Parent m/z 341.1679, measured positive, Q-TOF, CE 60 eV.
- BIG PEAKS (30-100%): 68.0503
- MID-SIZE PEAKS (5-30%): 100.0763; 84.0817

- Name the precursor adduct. [M+H]+
- What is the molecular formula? C17H22F2N2O3
- Elemental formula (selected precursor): C17H23F2N2O3+
- Substructures: amide, methoxy, secondary amine, benzene ring, piperidine, pyrrolidine, aryl fluoride
- Report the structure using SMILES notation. COC1CNC(C(=O)N2CCC(Oc3ccc(F)cc3F)CC2)C1
